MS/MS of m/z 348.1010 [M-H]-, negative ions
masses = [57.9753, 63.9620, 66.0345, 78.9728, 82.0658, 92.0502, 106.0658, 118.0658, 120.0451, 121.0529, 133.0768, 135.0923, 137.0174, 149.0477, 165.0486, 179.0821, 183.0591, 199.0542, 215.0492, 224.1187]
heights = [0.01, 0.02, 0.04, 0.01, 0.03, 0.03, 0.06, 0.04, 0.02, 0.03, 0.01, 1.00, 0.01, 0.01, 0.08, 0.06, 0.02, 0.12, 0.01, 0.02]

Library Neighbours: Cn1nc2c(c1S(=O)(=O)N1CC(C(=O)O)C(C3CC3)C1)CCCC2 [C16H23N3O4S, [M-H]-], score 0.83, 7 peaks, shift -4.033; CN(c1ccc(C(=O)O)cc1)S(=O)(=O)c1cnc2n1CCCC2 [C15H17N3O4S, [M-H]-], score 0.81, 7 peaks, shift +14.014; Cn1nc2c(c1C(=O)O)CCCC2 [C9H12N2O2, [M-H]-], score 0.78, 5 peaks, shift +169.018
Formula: C16H19N3O4S
Groups: carboxylic acid, aniline nitrogen, sulfonamide, benzene ring, pyrazole
Smiles: O=S(=O)(c1c2c(nn1C)CCCC2)N(C)c1ccc(C(=O)O)cc1
Instrument: Orbitrap ID-X
Collision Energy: 60% (normalized)
